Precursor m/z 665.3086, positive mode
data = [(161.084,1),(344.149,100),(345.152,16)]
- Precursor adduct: [2M+Na]+
- Predicted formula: C18H19N5O
- MS2 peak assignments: 344.149 C18H19N5NaO+
- Propose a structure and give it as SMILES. Cc1cc(N(CCO)Cc2cccnc2)nc(-c2ccccn2)n1
- Title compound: 2-{[6-methyl-2-(pyridin-2-yl)pyrimidin-4-yl][(pyridin-3-yl)methyl]amino}ethan-1-ol
- Which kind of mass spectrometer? Bruker timsTOF Pro 2
- Collision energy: stepped 20/40/60 eV
- CCS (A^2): 243.2
